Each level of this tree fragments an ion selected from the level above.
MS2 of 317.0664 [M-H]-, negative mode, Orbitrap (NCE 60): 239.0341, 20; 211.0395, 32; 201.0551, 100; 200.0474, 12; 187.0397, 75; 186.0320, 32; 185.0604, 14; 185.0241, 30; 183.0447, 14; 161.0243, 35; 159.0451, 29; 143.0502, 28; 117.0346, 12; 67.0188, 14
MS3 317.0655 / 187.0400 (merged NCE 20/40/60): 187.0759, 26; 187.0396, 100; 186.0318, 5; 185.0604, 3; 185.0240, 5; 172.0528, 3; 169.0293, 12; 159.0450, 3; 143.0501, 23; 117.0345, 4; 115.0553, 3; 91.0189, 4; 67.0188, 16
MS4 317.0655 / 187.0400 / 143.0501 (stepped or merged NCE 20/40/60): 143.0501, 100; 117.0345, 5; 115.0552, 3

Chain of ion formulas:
C16H13O7-, minus C5H6O4 gives C11H7O3-, minus CO2 gives C10H7O-
Q: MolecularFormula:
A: C16H14O7
Q: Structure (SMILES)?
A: CC1OC(CC(=O)O)CC23OC12C(=O)c1c(O)cccc1C3=O
Q: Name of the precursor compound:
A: Nanaomycin E
Q: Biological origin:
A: Streptomyces rosa, Streptomyces hebeiensis
